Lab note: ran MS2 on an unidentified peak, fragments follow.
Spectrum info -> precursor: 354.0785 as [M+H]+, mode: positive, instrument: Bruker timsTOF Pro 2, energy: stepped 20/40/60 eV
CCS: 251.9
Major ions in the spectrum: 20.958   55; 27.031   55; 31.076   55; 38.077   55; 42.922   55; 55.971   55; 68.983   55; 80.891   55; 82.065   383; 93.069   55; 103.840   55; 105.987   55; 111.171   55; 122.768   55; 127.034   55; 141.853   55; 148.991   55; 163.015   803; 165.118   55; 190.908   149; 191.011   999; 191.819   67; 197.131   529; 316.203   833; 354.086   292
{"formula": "C14H15F4NO3S", "smiles": "S1(=O)(=O)CCC(CNC(=O)c2ccc(F)c(C(F)(F)F)c2)CC1", "name": "N-[(1,1-dioxo-1lambda6-thian-4-yl)methyl]-4-fluoro-3-(trifluoromethyl)benzamide"}
